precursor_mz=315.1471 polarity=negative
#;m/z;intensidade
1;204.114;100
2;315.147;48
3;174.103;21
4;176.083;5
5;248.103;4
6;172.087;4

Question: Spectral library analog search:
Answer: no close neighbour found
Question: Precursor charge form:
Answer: [M-H]-
Question: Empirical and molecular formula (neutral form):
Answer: C16H20N4O3
Question: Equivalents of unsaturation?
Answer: 9
Question: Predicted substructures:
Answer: amide; pyrazole
Question: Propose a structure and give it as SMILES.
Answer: n1ccc(C2OCCC2CNC(=O)c2cc(C3CC3)no2)n1C
Question: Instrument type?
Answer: Bruker timsTOF Pro 2
Question: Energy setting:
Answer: 20 eV
Question: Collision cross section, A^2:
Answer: 181.0
